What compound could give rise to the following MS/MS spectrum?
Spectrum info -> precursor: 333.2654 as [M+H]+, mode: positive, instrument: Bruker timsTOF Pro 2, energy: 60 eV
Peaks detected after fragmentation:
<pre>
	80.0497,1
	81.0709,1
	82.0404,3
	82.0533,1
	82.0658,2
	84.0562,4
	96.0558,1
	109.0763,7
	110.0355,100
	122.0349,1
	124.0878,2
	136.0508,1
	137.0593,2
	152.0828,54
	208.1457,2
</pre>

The [M+H]+ assignment implies a neutral mass of 333.2654 - 1.0073 = 332.2581 Da.
Tolerance 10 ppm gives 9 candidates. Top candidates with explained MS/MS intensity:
C19H32N4O +1.5 ppm, 100%
C17H37N2O2P -3.4 ppm, 93%
C18H37ClN2O -4.0 ppm, 88%
C12H29FN10 +6.2 ppm, 43%
Selected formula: C19H32N4O (error +1.5 ppm, RDBE 6).
MS2 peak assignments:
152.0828 C7H10N3O+, loss of C12H23N
109.0763 C6H9N2+, loss of C13H24N2O
Interpreted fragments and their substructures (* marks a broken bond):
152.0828 *C(=O)Nc1cnn(*)c1C(C)C
109.0763 *c1cnn(*)c1C(C)C
Correct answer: CC(C)Cn1ncc(NC(=O)NCC2CCCC23CC3)c1C(C)C with formula C19H32N4O
